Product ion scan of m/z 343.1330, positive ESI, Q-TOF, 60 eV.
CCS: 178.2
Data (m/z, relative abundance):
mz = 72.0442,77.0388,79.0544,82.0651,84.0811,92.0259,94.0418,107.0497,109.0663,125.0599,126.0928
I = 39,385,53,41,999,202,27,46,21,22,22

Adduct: [M+H]+
Precursor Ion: C15H23N2O5S+
Fragments: 107.0497 C7H7O+; 92.0259 C6H4O+; 84.0811 C5H10N+; 79.0544 C6H7+; 77.0388 C6H5+
Formula: C15H22N2O5S
Groups: amide; methoxy; sulfonamide; benzene ring; piperidine
Smiles: COc1ccc(OC)c(S(=O)(=O)NC2CCN(C(C)=O)CC2)c1
